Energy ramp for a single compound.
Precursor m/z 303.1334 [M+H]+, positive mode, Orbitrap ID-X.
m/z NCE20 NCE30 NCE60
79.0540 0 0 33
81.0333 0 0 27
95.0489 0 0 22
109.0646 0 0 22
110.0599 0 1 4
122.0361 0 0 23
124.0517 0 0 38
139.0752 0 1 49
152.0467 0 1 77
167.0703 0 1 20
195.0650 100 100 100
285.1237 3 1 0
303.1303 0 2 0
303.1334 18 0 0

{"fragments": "195.0650 C10H11O4+, 167.0703 C9H11O3+, 152.0467 C8H8O3+, 139.0752 C8H11O2+, 124.0517 C7H8O2+, 122.0361 C7H6O2+, 109.0646 C7H9O+", "formula": "C16H18N2O4", "smiles": "c1(OC)cc(C(=O)NCc2ccccn2)cc(OC)c1OC"}
